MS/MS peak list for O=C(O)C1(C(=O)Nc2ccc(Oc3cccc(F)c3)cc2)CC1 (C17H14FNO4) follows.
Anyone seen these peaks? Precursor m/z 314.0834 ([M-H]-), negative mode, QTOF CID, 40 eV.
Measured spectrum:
78.034=3 (C5H4N-)
95.029=6 (C6H4F-)
106.029=8 (C6H4NO-)
107.037=87
111.025=4
131.050=3
134.025=64 (C7H4NO2-)
160.056=3
173.048=3 (C10H7NO2-)
174.056=15 (C10H8NO2-)
175.064=100 (C10H9NO2-)
201.059=9
202.068=95 (C12H9FNO-)
228.046=4
268.078=4 (C16H11FNO2-)
270.092=27 (C16H13FNO2-)
Collision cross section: 192.5
